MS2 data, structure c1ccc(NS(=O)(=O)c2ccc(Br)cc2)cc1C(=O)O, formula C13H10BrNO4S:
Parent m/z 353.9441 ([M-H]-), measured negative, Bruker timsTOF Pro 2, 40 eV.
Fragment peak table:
78.919, int 83 = Br-
91.042, int 18
92.050, int 58 = C6H6N-
136.040, int 18 = C7H6NO2-
154.950, int 31 = C6H4Br-
218.912, int 100 = C6H4BrO2S-
309.954, int 26 = C12H9BrNO2S-
353.943, int 21 = C13H9BrNO4S-
Collision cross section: 168.8
